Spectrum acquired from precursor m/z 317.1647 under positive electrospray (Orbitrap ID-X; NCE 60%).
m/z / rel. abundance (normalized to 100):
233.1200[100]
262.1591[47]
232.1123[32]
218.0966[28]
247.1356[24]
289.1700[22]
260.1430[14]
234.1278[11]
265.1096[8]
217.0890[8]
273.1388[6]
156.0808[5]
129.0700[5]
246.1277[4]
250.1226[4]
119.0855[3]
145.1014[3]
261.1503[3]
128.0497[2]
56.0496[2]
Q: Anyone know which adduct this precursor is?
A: [M+H]+
Q: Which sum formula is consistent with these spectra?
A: C21H20N2O
Q: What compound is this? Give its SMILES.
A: c1(C(=O)NC2CC2)cc(-c2ccc(C)cc2C)nc2ccccc12
